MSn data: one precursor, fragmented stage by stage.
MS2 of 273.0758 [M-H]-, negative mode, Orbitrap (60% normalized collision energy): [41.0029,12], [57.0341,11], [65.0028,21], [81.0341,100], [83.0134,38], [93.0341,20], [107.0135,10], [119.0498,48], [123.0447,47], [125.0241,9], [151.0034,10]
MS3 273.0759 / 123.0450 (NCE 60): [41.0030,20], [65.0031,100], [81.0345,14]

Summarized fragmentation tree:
C15H13O5-, minus C8H6O3 gives C7H7O2-
{"formula": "C15H14O5", "smiles": "O=C(CCc1ccc(O)cc1)c1c(O)cc(O)cc1O", "name": "phloretin", "reported_from": "Vicia faba, Malus pumila, Malus domestica, among others"}
